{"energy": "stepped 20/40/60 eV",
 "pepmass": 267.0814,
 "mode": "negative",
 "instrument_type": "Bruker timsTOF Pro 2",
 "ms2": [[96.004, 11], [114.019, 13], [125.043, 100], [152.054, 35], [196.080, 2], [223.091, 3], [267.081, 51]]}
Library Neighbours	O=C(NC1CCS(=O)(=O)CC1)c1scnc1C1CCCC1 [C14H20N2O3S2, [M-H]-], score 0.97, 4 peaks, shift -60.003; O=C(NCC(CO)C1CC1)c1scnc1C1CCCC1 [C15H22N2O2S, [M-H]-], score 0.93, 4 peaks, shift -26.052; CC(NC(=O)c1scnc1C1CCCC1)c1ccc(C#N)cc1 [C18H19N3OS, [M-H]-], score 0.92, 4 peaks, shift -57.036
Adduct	[M-H]-
Candidate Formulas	C12H16N2O3S (+1.9 ppm), C9H17FN2O4S (-2.3 ppm), C8H15F2N4O2P (-5.2 ppm), C9H14F2N2O5 (+6.0 ppm); 28 CHNOPSFCl formulas within 10 ppm
Formula	C12H16N2O3S
Smiles	C1(c2ncsc2C(=O)NC(C)C(=O)O)CCCC1
Name	(2S)-2-[(4-cyclopentyl-1,3-thiazol-5-yl)formamido]propanoic acid
